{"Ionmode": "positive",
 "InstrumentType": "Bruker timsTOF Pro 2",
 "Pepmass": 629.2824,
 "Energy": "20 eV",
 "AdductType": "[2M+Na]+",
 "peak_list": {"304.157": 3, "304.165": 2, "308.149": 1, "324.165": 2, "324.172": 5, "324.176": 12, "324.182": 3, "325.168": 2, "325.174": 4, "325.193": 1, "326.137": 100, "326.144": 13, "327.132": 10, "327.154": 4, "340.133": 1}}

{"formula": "C17H21NO4"}
